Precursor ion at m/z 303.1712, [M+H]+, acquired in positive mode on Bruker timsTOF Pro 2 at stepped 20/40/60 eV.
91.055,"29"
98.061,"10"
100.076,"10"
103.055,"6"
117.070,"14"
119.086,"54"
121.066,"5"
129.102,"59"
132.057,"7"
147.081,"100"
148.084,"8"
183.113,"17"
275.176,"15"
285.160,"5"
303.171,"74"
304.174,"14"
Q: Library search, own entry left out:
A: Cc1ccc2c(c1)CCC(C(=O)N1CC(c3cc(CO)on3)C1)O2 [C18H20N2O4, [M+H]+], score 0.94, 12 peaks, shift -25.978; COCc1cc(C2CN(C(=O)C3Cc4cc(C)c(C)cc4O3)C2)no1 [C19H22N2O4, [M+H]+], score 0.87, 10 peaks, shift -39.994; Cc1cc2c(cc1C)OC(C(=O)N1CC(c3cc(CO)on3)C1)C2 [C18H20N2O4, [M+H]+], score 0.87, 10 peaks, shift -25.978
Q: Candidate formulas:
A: C17H22N2O3 (+2.9 ppm), C12H23ClN6O (+5.7 ppm), C10H19FN8O2 (+8.0 ppm); 22 CHNOPSFCl formulas within 10 ppm
Q: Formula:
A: C17H22N2O3
Q: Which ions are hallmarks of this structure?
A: 91.055 = benzyl/tropylium
Q: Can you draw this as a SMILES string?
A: CNC(=O)C1CCN(C(=O)C2CCc3cc(C)ccc3O2)C1
